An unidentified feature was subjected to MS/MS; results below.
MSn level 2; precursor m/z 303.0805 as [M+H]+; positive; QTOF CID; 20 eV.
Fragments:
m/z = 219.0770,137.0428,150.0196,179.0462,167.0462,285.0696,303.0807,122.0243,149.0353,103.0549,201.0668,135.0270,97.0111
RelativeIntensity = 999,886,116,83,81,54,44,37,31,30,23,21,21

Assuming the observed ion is [M+H]+, M is 303.0805 - 1.0073 = 302.0732 Da.
58 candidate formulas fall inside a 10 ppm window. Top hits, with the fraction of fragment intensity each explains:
C15H14N2O3S +2.4 ppm, 100%
C10H15ClN6OS +5.2 ppm, 100%
C9H15N6O2PS +5.8 ppm, 100%
Tie-break: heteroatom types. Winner C15H14N2O3S (+2.4 ppm, RDBE 10); runner-up C10H15ClN6OS needs more element kinds.
Diagnostic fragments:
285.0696 C15H13N2O2S+, loss of water (H2O)
219.0770 C11H11N2O3+, loss of C4H4S
179.0462 C8H7N2O3+, loss of C7H8S
167.0462 C7H7N2O3+, loss of C8H8S
150.0196 C7H4NO3+, loss of C8H11NS
149.0353 C7H5N2O2+, loss of C8H10OS
137.0428 C8H9S+, loss of C7H6N2O3
122.0243 C6H4NO2+, loss of C9H11NOS
The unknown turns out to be 6-[2-(thiophen-2-yl)pyrrolidine-1-carbonyl]pyridine-2-carboxylic acid; its formula is C15H14N2O3S and its SMILES is O=C(O)c1cccc(C(=O)N2CCCC2c2cccs2)n1.
